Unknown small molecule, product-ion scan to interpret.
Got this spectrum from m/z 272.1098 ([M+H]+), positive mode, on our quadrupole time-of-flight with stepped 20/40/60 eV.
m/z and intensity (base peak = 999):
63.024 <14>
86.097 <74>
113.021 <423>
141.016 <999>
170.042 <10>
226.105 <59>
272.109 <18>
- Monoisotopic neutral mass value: 271.1020
- Calculated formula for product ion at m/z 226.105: C12H14F2NO+
- Candidate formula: C13H15F2NO3
- Sum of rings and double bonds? 6
- Which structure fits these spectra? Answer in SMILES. CC(C)CN(CC(=O)O)C(=O)c1cc(F)ccc1F
- Common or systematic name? 2-[1-(2,5-difluorophenyl)-N-(2-methylpropyl)formamido]acetic acid
